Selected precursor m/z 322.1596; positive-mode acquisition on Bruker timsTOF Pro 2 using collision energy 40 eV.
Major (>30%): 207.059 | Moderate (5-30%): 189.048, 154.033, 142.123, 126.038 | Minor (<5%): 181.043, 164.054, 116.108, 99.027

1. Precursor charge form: [M+H]+
2. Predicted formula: C16H23N3O2S
3. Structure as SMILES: CCC1CN(C(C)c2nc3sc(C)c(C)c3c(=O)[nH]2)CCO1
4. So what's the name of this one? 2-[1-(2-ethylmorpholin-4-yl)ethyl]-5,6-dimethyl-3H,4H-thieno[2,3-d]pyrimidin-4-one
